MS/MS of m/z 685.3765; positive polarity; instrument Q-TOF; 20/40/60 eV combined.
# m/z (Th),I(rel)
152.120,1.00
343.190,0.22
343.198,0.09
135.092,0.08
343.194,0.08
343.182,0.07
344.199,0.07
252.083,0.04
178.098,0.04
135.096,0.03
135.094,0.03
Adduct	[2M+H]+
Formula	C19H23FN4O
Rdbe	10
Groups	urea, benzene ring, piperidine, pyrazole, aryl fluoride
Smiles	O=C(NCC1(c2cccc(F)c2)CC1)N1CCCCC1c1cc[nH]n1
Name	N-{[1-(3-fluorophenyl)cyclopropyl]methyl}-2-(1H-pyrazol-3-yl)piperidine-1-carboxamide
